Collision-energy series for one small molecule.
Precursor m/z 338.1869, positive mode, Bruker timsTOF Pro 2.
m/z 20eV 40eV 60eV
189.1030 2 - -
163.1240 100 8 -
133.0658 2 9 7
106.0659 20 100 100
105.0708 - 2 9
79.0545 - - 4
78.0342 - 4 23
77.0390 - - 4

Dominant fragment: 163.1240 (C10H15N2+) at low energy, 106.0659 (C7H8N+) at high energy.
1. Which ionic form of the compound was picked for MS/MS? [M+H]+
2. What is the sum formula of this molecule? C20H23N3O2
3. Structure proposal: CC(c1ccccn1)N(C(=O)NC1CCc2c(O)cccc21)C1CC1
